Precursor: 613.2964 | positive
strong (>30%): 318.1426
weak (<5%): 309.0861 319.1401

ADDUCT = [2M+Na]+
NEUTRAL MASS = 295.1532
FORMULA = C14H21N3O4
RDBE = 6
INSTRUMENT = Bruker timsTOF Pro 2
COLLISION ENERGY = stepped 20/40/60 eV
CCS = 230.7
